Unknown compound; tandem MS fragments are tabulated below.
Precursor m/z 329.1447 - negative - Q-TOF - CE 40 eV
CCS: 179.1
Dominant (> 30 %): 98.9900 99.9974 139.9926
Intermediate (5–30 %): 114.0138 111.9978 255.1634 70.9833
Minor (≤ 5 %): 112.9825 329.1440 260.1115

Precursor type [M-H]-; M(neutral) = 329.1447 + 1.0073 = 330.1520 Da.
My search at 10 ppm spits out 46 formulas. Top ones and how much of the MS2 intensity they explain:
C17H22N4OS +1.6 ppm, 100%
C14H23FN4O2S -1.8 ppm, 100%
C14H26N4OS2 -8.6 ppm, 100%
Although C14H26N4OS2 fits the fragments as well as C17H22N4OS does, the formula is C17H22N4OS (+1.6 ppm, RDBE 9).
Main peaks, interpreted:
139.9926 C4H2N3OS-, loss of C13H19N
114.0138 C3H4N3S-, loss of C14H17NO
111.9978 C3H2N3S-, loss of C14H19NO
99.9974 C2H2N3S-, loss of C15H19NO
98.9900 C4H3OS-, loss of C13H18N4
Candidate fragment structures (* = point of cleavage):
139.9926 *C(=O)CSc1nnc[nH]1
114.0138 *CSc1nnc[nH]1
111.9978 *CSc1nnc[nH]1
99.9974 *Sc1nnc[nH]1
Compound: C(Sc1nnc[nH]1)C(=O)NC1CCCCC1Cc1ccccc1; Formula: C17H22N4OS
Similar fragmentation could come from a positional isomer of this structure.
